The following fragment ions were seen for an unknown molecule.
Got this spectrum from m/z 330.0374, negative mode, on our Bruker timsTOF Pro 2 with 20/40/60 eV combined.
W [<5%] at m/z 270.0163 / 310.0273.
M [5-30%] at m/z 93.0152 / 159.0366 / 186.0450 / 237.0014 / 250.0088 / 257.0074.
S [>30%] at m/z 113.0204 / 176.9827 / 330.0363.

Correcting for [M-H]-, the parent compound comes out at 330.0374 + 1.0073 = 331.0447 Da.
93 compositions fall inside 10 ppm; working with C12H11F2N3O4S (+2.5 ppm; RDBE 8).
Here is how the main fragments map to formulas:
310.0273 C12H9FN3O4S-, loss of hydrogen fluoride (FH)
250.0088 C10H5FN3O2S-, loss of C2H5FO2
176.9827 C6H3F2O2S-, loss of C6H7N3O2
113.0204 C6H3F2-, loss of C6H7N3O4S
ID: COC(=O)Cn1cc(NS(=O)(=O)c2ccc(F)cc2F)cn1  FORMULA: C12H11F2N3O4S
